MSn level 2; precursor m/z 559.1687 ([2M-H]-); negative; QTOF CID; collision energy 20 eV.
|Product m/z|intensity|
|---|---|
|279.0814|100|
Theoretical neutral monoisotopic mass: 280.0882. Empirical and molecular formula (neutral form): C13H16N2O3S.
